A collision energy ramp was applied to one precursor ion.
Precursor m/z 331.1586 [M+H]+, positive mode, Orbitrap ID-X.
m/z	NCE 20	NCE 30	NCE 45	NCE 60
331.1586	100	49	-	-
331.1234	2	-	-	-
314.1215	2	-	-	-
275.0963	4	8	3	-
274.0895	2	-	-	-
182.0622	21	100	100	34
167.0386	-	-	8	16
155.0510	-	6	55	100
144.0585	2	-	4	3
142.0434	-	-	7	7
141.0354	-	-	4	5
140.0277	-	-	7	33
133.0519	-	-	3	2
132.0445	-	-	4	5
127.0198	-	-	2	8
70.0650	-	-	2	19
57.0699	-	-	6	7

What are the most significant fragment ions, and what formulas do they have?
167.0386 C6H7N4S+
Elemental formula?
C17H22N4OS
Translate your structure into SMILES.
CC(C)c1nnc2sc(COc3ccc(C(C)(C)C)cc3)nn12
